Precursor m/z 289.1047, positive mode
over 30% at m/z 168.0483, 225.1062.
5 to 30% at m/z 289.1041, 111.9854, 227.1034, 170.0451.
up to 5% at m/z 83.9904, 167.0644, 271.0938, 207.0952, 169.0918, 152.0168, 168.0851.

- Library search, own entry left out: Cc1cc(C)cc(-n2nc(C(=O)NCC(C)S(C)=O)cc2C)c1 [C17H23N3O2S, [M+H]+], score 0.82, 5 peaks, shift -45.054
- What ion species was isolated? [M+H]+
- Candidate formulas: C12H20N2O2S2 (+2.8 ppm), C10H9FN10 (-7.4 ppm), C16H16O5 (-8.2 ppm); 42 CHNOPSFCl formulas within 10 ppm
- Deduce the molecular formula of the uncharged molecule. C12H20N2O2S2
- Fragment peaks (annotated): 225.1062 C11H17N2OS+, 168.0483 C8H10NOS+, 111.9854 C4H2NOS+
- Functional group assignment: amide; thiazole
- Structure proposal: CC(CNC(=O)c1csc(C(C)(C)C)n1)S(C)=O
- Instrument: Bruker timsTOF Pro 2
- Collision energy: stepped 20/40/60 eV
- CCS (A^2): 167.8
